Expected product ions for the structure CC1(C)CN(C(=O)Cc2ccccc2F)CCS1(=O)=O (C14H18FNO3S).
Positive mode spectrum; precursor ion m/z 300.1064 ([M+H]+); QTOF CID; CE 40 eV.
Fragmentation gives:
> 30 % at m/z 109.045 [C7H6F+].
5–30 % at m/z 98.097 [C6H12N+], 99.104 [C6H13N+], 164.075 [C6H14NO2S+].
≤ 5 % at m/z 83.030, 84.081 [C5H10N+], 92.017 [C2H6NOS+], 122.053.
Collision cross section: 165.0
